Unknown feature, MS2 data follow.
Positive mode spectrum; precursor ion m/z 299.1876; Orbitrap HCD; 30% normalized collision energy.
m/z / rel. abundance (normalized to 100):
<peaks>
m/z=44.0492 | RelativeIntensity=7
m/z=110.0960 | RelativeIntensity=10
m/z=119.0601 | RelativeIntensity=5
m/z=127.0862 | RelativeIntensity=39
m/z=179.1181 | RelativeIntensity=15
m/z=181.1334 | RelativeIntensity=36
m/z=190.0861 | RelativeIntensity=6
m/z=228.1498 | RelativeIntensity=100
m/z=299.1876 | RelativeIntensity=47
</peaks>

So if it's [M+H]+, the molecule itself is 299.1876 - 1.0073 = 298.1803 Da.
With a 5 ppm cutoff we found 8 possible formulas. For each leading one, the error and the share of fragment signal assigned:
C14H23FN4O2 -0.6 ppm, 51%
C9H24ClFN8 +2.3 ppm, 10%
C15H27N2O2P -2.3 ppm, 51%
C16H27ClN2O -2.9 ppm, 51%
C17H22N4O +3.2 ppm, 97%
The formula C17H22N4O best accounts for the observed fragments, at +3.2 ppm and RDBE 9.
Observed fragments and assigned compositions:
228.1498 C14H18N3+, loss of C3H5NO
181.1334 C10H17N2O+, loss of C7H6N2
179.1181 C10H15N2O+, loss of C7H8N2
127.0862 C6H11N2O+, loss of C11H12N2
110.0960 C7H12N+, loss of C10H11N3O
The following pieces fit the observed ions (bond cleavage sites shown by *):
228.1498 *CC(*)N1CCC(c2c[nH]c3ncccc23)CC1
181.1334 *C1CCN(C2CCN(C)C2=O)CC1
179.1181 *C1CCN(C2CCN(C)C2=O)CC1
Taken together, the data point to CN1CCC(N2CCC(c3c[nH]c4ncccc34)CC2)C1=O (C17H22N4O).
